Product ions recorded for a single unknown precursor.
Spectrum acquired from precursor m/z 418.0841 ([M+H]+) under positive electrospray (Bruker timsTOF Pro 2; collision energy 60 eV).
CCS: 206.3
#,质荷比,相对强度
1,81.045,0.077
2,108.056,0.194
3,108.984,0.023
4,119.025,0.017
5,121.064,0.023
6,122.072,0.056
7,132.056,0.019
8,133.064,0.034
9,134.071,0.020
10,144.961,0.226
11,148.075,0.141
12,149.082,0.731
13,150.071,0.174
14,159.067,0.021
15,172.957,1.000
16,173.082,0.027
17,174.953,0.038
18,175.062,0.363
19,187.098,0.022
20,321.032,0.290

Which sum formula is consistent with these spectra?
C19H17Cl2N5O2
Resolved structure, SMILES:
Cc1nc2ccc(NC(=O)C3CCCN3C(=O)c3ccc(Cl)c(Cl)c3)cn2n1
